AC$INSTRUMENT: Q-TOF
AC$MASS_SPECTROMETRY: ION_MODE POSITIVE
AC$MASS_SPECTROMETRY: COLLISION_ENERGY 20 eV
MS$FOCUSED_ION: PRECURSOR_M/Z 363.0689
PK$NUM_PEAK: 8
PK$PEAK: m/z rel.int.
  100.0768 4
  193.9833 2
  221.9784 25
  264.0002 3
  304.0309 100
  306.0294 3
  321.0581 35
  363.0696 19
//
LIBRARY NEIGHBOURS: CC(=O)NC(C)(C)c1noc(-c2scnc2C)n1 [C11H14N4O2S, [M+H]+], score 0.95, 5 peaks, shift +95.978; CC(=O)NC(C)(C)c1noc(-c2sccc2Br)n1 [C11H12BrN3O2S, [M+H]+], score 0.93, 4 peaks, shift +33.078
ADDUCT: [M+H]+
CANDIDATE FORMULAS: C9H14F4N6OS2 (+2.7 ppm), C16H15ClN4O2S (+3.3 ppm), C8H20Cl2N8S2 (-3.6 ppm); 153 CHNOPSFCl formulas within 10 ppm
FORMULA: C16H15ClN4O2S
PRECURSOR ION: C16H16ClN4O2S+
FRAGMENTS: 321.0581 C14H14ClN4OS+, 304.0309 C14H11ClN3OS+, 100.0768 C5H10NO+
SMILES: CC(=O)NC(C)(C)c1noc(-c2cnc(-c3ccccc3Cl)s2)n1
